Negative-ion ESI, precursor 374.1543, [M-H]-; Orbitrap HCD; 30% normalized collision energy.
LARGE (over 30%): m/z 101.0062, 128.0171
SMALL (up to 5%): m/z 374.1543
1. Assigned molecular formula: C19H25N3O3S
2. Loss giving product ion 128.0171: C14H18N2O2
